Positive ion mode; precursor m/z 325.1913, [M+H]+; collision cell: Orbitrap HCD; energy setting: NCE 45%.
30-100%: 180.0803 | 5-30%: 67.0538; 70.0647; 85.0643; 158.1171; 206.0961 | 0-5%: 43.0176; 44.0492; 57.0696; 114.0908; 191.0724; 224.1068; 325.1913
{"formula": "C20H24N2O2", "smiles": "OC(CNCC1CCCO1)Cn1c2ccccc2c2ccccc21"}
